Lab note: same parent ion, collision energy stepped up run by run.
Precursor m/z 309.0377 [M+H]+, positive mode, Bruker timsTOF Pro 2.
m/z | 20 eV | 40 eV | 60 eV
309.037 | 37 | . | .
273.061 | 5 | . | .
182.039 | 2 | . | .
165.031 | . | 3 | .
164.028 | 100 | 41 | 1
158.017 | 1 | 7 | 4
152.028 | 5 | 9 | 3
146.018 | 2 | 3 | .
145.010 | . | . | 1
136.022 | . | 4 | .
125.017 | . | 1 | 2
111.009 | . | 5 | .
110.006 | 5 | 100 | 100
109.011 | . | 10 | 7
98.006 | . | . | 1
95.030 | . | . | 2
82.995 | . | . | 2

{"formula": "C13H10ClFN4S", "smiles": "Fc1ccc(NCc2nc(-c3cccs3)n[nH]2)c(Cl)c1"}
